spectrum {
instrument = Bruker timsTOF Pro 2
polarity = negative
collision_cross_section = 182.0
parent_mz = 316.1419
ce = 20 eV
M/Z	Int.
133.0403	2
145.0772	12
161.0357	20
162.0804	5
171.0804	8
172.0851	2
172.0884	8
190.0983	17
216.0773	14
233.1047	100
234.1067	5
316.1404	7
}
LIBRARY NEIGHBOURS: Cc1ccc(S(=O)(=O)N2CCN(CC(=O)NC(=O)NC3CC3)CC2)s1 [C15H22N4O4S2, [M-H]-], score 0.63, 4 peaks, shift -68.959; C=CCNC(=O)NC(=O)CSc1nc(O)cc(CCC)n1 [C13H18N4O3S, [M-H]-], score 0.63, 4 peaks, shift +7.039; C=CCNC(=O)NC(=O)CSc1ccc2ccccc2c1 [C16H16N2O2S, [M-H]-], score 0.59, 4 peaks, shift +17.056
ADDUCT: [M-H]-
FORMULA: C15H19N5O3
FRAGMENTS: 233.1047 C11H13N4O2-; 216.0773 C11H10N3O2-; 190.0983 C10H12N3O-
SMILES: N#Cc1c(CC)c(CC)nn(CC(=O)NC(=O)NCC=C)c1=O
